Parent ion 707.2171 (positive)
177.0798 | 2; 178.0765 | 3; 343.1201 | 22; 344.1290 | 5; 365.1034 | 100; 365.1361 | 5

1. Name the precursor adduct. [2M+Na]+
2. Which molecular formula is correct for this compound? C17H15FN4O3
3. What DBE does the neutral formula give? 12
4. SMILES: Cc1c(C(C)NC(=O)c2nccnc2C(N)=O)oc2ccc(F)cc12
5. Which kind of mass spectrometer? Bruker timsTOF Pro 2
6. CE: 20 eV
7. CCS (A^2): 244.7
